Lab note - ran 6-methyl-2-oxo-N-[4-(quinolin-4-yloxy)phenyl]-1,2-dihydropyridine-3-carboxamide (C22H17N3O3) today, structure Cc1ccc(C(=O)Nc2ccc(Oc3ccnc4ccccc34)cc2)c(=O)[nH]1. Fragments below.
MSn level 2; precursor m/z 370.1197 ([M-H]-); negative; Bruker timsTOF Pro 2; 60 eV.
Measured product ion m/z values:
78.036 : 11% (C5H4N-), 105.045 : 5% (C6H5N2-), 107.038 : 56% (C6H5NO-), 108.046 : 49% (C6H6NO-), 128.050 : 87% (C9H6N-), 144.045 : 100% (C9H6NO-), 193.077 : 9%, 197.071 : 6% (C12H9N2O-), 224.060 : 5% (C13H8N2O2-), 233.072 : 5% (C15H9N2O-), 234.081 : 5% (C15H10N2O-), 235.087 : 5% (C15H11N2O-)
